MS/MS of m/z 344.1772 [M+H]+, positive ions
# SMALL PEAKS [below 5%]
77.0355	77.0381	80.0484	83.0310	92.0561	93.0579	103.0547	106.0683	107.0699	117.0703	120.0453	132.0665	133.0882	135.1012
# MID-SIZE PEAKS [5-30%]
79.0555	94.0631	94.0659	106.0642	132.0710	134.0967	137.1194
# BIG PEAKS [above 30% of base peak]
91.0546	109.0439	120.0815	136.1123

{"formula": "C19H22FN3O2", "fragments": "136.1123 C9H14N+; 134.0967 C9H12N+; 109.0439 C7H6F+; 106.0642 C7H8N+; 103.0547 C8H7+; 91.0546 C7H7+; 77.0381 C6H5+", "name": "2-({[(4-fluorophenyl)methyl]carbamoyl}amino)-N-[2-(propan-2-yl)phenyl]acetamide", "smiles": "CC(C)c1ccccc1NC(=O)CNC(=O)NCc1ccc(F)cc1", "instrument": "Bruker timsTOF Pro 2", "collision_energy": "60 eV", "ccs": "271.0"}
